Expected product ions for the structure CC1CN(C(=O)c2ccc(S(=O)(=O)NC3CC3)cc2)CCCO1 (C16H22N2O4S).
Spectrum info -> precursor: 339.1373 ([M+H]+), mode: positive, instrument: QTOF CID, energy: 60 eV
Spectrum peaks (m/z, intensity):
Major: m/z 104.027 [C7H4O+]
Moderate: m/z 76.032 [C6H4+] 93.035 [C6H5O+] 115.055 117.058 [C8H7N+] 121.029 145.053 [C9H7NO+] 160.076 [C10H10NO+]
Minor: m/z 90.048 103.055 105.071 130.066 [C9H8N+] 131.073 [C9H9N+]
